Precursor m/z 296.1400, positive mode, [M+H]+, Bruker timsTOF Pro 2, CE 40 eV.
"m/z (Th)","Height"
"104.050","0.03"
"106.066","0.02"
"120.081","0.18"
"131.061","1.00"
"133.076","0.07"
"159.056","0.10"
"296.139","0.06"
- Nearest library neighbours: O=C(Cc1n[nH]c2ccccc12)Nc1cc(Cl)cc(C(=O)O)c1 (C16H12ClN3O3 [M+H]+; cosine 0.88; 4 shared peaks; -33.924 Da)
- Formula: C17H17N3O2
- Compound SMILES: O=C(Cc1c[nH]c2ncccc12)Nc1ccc(CCO)cc1
- Putative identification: N-[4-(2-hydroxyethyl)phenyl]-2-{1H-pyrrolo[2,3-b]pyridin-3-yl}acetamide
